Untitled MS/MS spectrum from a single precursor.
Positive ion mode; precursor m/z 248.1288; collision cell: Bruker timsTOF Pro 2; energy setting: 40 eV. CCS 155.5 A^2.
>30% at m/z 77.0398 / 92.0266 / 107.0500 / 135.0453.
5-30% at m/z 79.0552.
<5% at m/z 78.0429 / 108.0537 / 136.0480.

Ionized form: [M+H]+. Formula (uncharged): C14H17NO3. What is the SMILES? C=CC1OCCC1NC(=O)c1cccc(OC)c1.
